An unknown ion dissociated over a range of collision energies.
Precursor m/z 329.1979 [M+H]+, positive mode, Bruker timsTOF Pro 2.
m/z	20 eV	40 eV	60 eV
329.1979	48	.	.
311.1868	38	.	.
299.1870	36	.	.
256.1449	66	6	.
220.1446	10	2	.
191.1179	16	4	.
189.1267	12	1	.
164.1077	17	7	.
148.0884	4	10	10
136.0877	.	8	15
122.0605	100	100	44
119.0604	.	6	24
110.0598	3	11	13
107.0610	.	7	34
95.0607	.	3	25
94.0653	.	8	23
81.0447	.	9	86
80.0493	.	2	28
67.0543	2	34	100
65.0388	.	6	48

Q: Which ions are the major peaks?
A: 311.1868 C18H23N4O+, 299.1870 C17H23N4O+, 256.1449 C15H18N3O+, 191.1179 C11H15N2O+, 164.1077 C10H14NO+, 148.0884 C8H10N3+, 136.0877 C7H10N3+, 122.0605 C7H8NO+
Q: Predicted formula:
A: C18H24N4O2
Q: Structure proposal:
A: c1cc(C2OCCC2NCc2ncc(C3CC3)o2)n(CC2CC2)n1
